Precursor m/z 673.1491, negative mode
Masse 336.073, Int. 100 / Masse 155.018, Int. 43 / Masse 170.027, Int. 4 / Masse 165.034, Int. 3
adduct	[2M-H]-
formula	C16H16FNO4S
fragments	155.018 C7H7O2S-
rdbe	9
smiles	Cc1ccc(S(=O)(=O)NC(Cc2ccc(F)cc2)C(=O)O)cc1
instrument	Bruker timsTOF Pro 2
collision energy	40 eV
ccs	239.7
